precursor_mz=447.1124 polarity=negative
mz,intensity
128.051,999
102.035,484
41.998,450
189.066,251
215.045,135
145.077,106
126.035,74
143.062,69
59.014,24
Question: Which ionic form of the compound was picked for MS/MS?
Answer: [M+Cl]-
Question: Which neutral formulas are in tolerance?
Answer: C18H26ClN4O3P (-0.3 ppm), C25H20N2O4 (+1.7 ppm), C17H21F5N2O4 (+2.1 ppm), C19H21N6O3P (+4.2 ppm), C20H29ClN2OS2 (+4.9 ppm); 88 CHNOPSFCl formulas within 5 ppm
Question: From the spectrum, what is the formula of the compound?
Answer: C25H20N2O4
Question: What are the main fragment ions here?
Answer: 215.045 C11H7N2O3-, 189.066 C10H9N2O2-, 145.077 C9H9N2-, 143.062 C9H7N2-, 128.051 C9H6N-, 126.035 C9H4N-, 102.035 C7H4N-, 41.998 CNO-
Question: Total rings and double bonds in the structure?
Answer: 17
Question: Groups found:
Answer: carboxylic acid, nitrile, carbamate, benzene ring
Question: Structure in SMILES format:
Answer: N#Cc1ccc(C(CC(=O)O)NC(=O)OCC2c3ccccc3-c3ccccc32)cc1
Question: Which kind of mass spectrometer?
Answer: Orbitrap ID-X, MSn scans merged into one pseudo-MS2
Question: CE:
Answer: merged NCE 15/20/40/60
